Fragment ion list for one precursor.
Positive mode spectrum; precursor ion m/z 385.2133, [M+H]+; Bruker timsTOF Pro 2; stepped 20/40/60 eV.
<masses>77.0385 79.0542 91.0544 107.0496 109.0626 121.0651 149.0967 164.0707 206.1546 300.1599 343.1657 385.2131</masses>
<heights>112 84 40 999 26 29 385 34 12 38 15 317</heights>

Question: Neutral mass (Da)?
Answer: 384.2049
Question: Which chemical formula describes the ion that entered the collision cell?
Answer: C22H29N2O4+
Question: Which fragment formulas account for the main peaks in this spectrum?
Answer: 149.0967 C10H13O+; 107.0496 C7H7O+; 77.0385 C6H5+
Question: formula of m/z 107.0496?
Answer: C7H7O+
Question: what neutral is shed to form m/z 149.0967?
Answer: C12H16N2O3
Question: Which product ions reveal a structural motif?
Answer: 91.0544 = benzyl/tropylium, 77.0385 = phenyl
Question: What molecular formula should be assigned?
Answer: C22H28N2O4
Question: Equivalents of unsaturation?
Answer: 10
Question: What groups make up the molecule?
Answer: amide; tertiary amine; benzene ring
Question: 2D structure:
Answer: CCN(CC(=O)Nc1ccc2c(c1)OCCO2)Cc1ccccc1OC(C)C
